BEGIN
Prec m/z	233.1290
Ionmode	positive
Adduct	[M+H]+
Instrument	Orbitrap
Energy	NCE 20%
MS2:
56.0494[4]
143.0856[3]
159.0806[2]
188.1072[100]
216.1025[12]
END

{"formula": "C13H16N2O2", "precursor_ion": "C13H17N2O2+", "fragments": "216.1025 C13H14NO2+; 188.1072 C12H14NO+; 56.0494 C3H6N+", "name": "E1R", "smiles": "CC1C(c2ccccc2)CC(=O)N1CC(N)=O"}
